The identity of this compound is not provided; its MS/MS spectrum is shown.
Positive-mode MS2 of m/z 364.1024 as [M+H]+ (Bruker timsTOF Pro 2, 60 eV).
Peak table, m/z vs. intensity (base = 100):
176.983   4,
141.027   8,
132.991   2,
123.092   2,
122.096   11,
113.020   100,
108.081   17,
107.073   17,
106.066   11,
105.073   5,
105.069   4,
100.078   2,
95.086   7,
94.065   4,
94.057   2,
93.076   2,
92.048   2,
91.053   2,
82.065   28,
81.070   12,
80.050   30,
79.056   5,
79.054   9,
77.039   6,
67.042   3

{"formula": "C15H19F2NO5S", "smiles": "CC(C)(C(=O)O)C1(O)CCN(S(=O)(=O)c2cc(F)cc(F)c2)CC1"}
